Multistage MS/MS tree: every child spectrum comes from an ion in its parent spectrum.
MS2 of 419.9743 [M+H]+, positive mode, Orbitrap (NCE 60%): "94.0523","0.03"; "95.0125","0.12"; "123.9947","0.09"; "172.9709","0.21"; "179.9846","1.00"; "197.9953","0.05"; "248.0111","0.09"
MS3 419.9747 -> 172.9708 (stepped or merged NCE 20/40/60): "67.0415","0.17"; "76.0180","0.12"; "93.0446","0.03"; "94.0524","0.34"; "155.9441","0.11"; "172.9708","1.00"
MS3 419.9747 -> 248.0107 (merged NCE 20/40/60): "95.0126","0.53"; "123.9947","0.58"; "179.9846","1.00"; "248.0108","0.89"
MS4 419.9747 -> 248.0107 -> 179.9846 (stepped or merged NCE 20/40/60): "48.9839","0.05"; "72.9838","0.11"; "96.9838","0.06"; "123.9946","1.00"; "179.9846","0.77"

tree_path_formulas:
C17H12BrClN3O3+ -(C12H6ClNO3)-> C5H6BrN2+
C17H12BrClN3O3+ -(C5H5BrN2)-> C12H7ClNO3+ -(C4H4O)-> C8H3ClNO2+
FORMULA	C17H11BrClN3O3
SMILES	O=C(Nc1ccc(Cl)cc1C(=O)Nc1ccc(Br)cn1)c1ccco1
